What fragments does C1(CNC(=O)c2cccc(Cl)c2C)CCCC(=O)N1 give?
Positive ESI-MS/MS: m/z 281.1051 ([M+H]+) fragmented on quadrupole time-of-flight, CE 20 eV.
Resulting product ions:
(112.076,5)
(125.016,2)
(153.011,100)
(263.095,17)
(281.105,20)
CCS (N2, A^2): 167.7
